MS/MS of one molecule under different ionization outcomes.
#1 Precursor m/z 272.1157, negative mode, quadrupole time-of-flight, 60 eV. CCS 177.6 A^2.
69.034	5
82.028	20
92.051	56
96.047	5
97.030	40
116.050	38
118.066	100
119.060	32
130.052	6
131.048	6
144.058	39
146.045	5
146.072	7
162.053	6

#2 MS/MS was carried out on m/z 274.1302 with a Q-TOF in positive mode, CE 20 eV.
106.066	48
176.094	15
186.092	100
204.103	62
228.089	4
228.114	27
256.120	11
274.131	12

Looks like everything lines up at 273.1230 from 272.1157 as [M-H]-, 273.1229 from 274.1302 as [M+H]+ neutral.
Formula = C13H15N5O2
Fragments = from the [M+H]+ precursor, 256.120 C13H14N5O+; 204.103 C12H14NO2+; 186.092 C12H12NO+; 176.094 C8H10N5+; 106.066 C7H8N+
Name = 1-hydroxy-N-{4-[(1H-1,2,3,4-tetrazol-5-yl)methyl]phenyl}cyclobutane-1-carboxamide
Smiles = O=C(Nc1ccc(Cc2nnn[nH]2)cc1)C1(O)CCC1
